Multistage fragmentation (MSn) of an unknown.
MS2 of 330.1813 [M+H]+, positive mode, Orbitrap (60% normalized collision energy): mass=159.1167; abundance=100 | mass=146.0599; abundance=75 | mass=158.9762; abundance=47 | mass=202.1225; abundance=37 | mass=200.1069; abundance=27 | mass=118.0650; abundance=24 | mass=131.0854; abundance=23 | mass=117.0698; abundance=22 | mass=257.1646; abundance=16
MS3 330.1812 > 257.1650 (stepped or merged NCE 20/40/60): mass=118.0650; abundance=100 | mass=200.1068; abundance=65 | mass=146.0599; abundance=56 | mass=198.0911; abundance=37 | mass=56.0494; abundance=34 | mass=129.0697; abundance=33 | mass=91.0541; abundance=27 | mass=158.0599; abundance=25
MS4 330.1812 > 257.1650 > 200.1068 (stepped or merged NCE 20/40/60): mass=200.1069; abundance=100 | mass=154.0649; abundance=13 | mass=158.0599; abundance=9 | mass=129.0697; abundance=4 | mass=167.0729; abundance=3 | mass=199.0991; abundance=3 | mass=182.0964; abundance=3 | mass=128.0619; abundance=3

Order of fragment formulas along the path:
C18H24N3O3+ -(C2H3NO2)-> C16H21N2O+ -(C3H7N)-> C13H14NO+
- Which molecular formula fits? C18H23N3O3
- Propose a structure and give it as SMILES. NCCCCCc1cccc2c1CN(C1CCC(=O)NC1=O)C2=O
- Compound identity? Lenalidomide-C5-NH2
